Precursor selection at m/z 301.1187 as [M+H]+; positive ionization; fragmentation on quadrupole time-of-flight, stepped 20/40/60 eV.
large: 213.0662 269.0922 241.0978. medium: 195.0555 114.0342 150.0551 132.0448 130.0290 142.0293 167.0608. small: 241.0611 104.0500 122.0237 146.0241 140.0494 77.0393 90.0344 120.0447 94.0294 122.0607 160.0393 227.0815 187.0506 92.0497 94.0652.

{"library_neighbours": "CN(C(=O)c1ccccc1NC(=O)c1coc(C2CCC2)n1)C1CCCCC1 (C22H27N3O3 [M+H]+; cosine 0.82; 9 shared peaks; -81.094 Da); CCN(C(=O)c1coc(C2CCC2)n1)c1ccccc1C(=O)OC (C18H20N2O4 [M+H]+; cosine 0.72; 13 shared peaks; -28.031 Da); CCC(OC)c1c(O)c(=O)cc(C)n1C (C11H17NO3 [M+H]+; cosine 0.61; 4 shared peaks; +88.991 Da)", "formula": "C16H16N2O4", "fragments": "269.0922 C15H13N2O3+; 241.0978 C14H13N2O2+; 213.0662 C12H9N2O2+; 195.0555 C12H7N2O+; 167.0608 C11H7N2+; 150.0551 C8H8NO2+; 132.0448 C8H6NO+; 130.0290 C8H4NO+", "smiles": "COC(=O)c1ccccc1NC(=O)c1coc(C2CCC2)n1"}
